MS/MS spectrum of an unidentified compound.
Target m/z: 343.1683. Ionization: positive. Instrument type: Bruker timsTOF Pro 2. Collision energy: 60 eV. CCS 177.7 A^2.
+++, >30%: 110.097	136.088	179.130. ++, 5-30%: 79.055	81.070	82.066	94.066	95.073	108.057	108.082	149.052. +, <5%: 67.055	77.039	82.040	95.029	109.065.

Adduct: [M+H]+
Formula: C17H19FN6O
Smiles: Fc1ccccc1-c1noc(CN2CCCC(Cn3cncn3)C2)n1
Name: 1-{[3-(2-fluorophenyl)-1,2,4-oxadiazol-5-yl]methyl}-3-[(1H-1,2,4-triazol-1-yl)methyl]piperidine
